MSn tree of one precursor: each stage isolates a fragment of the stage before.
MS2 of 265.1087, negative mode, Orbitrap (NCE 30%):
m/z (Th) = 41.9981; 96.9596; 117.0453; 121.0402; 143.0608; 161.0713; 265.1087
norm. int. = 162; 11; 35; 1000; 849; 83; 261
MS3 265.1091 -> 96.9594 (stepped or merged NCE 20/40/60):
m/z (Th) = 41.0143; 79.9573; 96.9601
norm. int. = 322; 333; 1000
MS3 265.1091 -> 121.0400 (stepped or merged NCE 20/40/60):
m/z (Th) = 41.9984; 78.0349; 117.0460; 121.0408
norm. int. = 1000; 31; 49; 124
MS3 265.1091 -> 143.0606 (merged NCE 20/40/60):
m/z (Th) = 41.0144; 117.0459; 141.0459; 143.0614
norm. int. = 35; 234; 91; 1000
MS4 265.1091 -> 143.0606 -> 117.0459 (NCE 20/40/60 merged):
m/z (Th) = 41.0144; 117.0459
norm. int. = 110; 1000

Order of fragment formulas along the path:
C15H13N4O- -(C9H8N2)-> C6H5N2O-
C15H13N4O- -(C6H6N2O)-> C9H7N2- -(C2H2)-> C7H5N2-
{"adduct": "[M-H]-", "formula": "C15H14N4O", "smiles": "CC(NC(=O)c1cccnc1)c1nc2ccccc2[nH]1"}
